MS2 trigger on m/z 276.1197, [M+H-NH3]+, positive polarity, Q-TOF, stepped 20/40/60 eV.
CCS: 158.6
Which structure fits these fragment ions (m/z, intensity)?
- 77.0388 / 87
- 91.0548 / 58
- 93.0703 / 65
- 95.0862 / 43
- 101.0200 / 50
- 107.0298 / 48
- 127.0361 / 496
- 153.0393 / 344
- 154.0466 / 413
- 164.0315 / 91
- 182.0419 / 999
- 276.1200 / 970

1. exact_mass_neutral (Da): 292.1387
2. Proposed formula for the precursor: C16H16F2NO+
3. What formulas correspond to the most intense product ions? 182.0419 C9H6F2NO+, 164.0315 C9H4F2N+, 154.0466 C8H6F2N+, 153.0393 C8H5F2N+, 127.0361 C7H5F2+, 95.0862 C7H11+, 93.0703 C7H9+, 77.0388 C6H5+
4. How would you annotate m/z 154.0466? C8H6F2N+
5. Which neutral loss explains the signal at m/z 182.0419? C7H10
6. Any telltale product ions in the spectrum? 77.0388 = phenyl
7. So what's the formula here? C16H18F2N2O
8. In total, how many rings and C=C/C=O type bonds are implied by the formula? 8
9. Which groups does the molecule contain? amide, primary amine, benzene ring, aryl fluoride
10. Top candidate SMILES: NC1CC2CC(C(=O)N3Cc4cc(F)c(F)cc4C3)CC12
11. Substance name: rac-(1R,5R,6S)-3-(5,6-difluoro-2,3-dihydro-1H-isoindole-2-carbonyl)bicyclo[3.2.0]heptan-6-amine
